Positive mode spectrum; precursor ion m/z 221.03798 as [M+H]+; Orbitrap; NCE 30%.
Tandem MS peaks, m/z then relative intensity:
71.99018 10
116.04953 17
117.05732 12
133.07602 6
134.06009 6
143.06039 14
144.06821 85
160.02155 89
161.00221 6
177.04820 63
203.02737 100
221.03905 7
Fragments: 203.02737 C10H7N2OS+, 177.04820 C9H9N2S+, 160.02155 C9H6NS+
Neutral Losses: H2O (water) to 203.02737, CO2 (carbon dioxide) to 177.04820
Formula: C10H8N2O2S
Smiles: Nc1c(-c2ccccc2)nsc1C(=O)O
Name: 4-amino-3-phenyl-1,2-thiazole-5-carboxylic acid
